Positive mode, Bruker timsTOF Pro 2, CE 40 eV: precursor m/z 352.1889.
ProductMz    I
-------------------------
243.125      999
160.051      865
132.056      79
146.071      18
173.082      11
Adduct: [M+H]+
Neutral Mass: 351.1808
Candidate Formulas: C18H21N7O (+2.5 ppm), C14H26FN3O6 (+3.0 ppm), C23H23F2N (+5.0 ppm), C16H31Cl2N3O (-8.0 ppm); 39 CHNOPSFCl formulas within 10 ppm
Formula: C18H21N7O
Fragments: 243.125 C13H15N4O+, 160.051 C8H6N3O+, 132.056 C7H6N3+
Smiles: Cn1cnc2cc(C(=O)N3CCCC3Cn3cc(C4CC4)nn3)cnc21
